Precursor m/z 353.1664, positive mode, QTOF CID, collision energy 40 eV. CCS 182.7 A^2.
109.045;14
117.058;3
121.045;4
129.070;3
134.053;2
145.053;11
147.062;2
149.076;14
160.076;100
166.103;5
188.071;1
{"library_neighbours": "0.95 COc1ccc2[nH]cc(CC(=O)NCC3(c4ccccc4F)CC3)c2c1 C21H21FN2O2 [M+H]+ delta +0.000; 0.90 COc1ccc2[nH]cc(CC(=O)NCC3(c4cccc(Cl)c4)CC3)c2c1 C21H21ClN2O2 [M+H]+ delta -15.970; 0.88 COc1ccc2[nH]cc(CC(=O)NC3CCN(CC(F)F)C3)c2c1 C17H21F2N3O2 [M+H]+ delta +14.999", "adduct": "[M+H]+", "candidate_formulas": "C21H21FN2O2 (+1.2 ppm), C13H28N4O3S2 (-3.3 ppm), C18H22F6 (-9.8 ppm), C11H24F4N4O2S (+10.0 ppm); 59 CHNOPSFCl formulas within 10 ppm", "formula": "C21H21FN2O2", "fragments": "166.103 C10H13FN+, 160.076 C10H10NO+, 149.076 C10H10F+, 145.053 C9H7NO+, 109.045 C7H6F+", "groups": "amide, methoxy, benzene ring, indole, aryl fluoride", "smiles": "COc1ccc2[nH]cc(CC(=O)NCC3(c4cccc(F)c4)CC3)c2c1", "name": "N-{[1-(3-fluorophenyl)cyclopropyl]methyl}-2-(5-methoxy-1H-indol-3-yl)acetamide"}
